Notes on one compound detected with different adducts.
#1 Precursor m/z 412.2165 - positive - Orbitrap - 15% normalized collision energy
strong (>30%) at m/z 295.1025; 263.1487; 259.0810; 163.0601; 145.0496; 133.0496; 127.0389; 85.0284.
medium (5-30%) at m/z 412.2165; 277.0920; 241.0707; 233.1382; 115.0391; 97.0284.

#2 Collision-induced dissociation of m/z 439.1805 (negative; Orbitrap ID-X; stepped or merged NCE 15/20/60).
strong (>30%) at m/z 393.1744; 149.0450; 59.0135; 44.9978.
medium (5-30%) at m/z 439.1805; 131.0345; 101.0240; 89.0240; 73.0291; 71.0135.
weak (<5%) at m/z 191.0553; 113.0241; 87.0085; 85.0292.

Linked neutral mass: 394.1827 from 412.2165 as [M+NH4]+, 394.1823 from 439.1805 as [M+HCOO]-
{"formula": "C17H30O10", "fragments": "from the [M+HCOO]- precursor, 393.1744 C17H29O10-, 149.0450 C5H9O5-, 71.0135 C3H3O2-, 59.0135 C2H3O2-, 44.9978 CHO2-", "class": "Lipids and lipid-like molecules > Fatty Acyls > Fatty acyl glycosides", "name": "(Z)-3-Hexenylvicianoside", "smiles": "CCC=CCCOC1OC(COC2OCC(O)C(O)C2O)C(O)C(O)C1O"}
